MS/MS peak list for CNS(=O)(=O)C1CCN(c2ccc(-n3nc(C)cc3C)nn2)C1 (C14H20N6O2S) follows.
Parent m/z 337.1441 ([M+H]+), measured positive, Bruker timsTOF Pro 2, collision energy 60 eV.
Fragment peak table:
79.0296 (32)
95.0608 (13)
97.0764 (14)
105.0452 (6)
106.0403 (16)
106.0656 (7)
119.0606 (7)
131.0608 (10)
132.0606 (21)
133.0671 (16)
134.0718 (16)
145.0761 (9)
146.0800 (26)
147.0880 (8)
158.0692 (7)
159.0741 (7)
160.0851 (9)
161.0831 (12)
202.1090 (100)
242.1399 (9)
Ion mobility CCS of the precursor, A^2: 182.4
